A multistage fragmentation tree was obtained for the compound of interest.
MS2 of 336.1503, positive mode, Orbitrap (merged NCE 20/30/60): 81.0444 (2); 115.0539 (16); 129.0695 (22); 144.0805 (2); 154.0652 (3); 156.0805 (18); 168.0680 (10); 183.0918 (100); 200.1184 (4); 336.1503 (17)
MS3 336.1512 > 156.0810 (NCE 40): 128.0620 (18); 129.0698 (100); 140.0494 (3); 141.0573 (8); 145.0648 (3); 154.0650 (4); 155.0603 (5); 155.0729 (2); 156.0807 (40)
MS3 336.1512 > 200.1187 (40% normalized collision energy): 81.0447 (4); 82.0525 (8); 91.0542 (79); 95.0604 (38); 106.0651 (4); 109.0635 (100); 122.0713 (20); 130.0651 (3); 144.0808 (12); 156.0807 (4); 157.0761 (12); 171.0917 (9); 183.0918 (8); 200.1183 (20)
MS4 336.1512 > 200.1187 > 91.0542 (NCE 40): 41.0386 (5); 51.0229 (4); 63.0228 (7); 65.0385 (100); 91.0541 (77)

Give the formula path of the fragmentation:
C20H19FN3O+ -(C9H9FN2O)-> C11H10N+
C20H19FN3O+ -(C8H5FO)-> C12H14N3+ -(C5H7N3)-> C7H7+
1. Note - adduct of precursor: [M+H]+
2. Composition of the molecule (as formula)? C20H18FN3O
3. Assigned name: 2-(2-FLUOROPHENYL)-1-{4-PHENYL-1H,4H,5H,6H,7H-IMIDAZO[4,5-C]PYRIDIN-5-YL}ETHAN-1-ONE
4. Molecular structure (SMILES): O=C(Cc1ccccc1F)N1CCc2[nH]cnc2C1c1ccccc1
